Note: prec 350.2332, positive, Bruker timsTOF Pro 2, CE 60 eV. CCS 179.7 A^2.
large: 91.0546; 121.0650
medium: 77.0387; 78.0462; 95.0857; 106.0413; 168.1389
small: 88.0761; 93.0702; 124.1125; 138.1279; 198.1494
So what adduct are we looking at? [M+H]+
Top-ranked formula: C20H31NO4
Connectivity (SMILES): COc1cccc(COCC(O)CN2CCOC3(CCCCC3)C2)c1
Which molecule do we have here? 1-[(3-methoxyphenyl)methoxy]-3-{1-oxa-4-azaspiro[5.5]undecan-4-yl}propan-2-ol
